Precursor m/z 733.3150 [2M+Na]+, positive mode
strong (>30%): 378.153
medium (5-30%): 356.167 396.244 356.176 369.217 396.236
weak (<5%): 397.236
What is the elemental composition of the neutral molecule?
C18H21N5O3
Instrument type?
Bruker timsTOF Pro 2
CE:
20/40/60 eV combined
